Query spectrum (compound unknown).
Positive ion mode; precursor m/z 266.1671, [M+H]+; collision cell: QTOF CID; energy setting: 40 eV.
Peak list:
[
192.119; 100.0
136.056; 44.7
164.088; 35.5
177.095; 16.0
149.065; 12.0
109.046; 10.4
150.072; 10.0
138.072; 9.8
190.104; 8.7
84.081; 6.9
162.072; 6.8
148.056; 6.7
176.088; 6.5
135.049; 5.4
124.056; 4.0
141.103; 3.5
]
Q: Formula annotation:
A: C14H20FN3O
Q: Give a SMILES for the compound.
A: CNC(=O)NC1CCCN(c2ccc(F)cc2C)C1
Q: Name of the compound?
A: 1-[1-(4-fluoro-2-methylphenyl)piperidin-3-yl]-3-methylurea
